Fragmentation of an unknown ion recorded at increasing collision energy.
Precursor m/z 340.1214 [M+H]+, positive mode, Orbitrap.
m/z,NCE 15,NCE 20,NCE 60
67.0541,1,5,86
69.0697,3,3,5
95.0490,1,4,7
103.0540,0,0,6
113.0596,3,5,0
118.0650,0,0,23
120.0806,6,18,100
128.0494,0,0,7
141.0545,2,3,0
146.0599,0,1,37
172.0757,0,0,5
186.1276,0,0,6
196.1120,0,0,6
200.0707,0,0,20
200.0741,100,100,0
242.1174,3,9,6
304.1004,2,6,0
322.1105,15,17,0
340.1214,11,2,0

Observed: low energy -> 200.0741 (C9H14NO2S+) base peak; high energy -> 120.0806 (C8H10N+) base peak.
Question: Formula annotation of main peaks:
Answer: 322.1105 C16H20NO4S+, 200.0741 C9H14NO2S+, 200.0707 C12H10NO2+, 146.0599 C9H8NO+, 120.0806 C8H10N+, 118.0650 C8H8N+, 67.0541 C5H7+
Question: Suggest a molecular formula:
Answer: C16H21NO5S
Question: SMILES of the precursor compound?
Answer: CS(=O)(=O)CCc1ccc(NC(=O)C2(C(=O)O)CCCC2)cc1
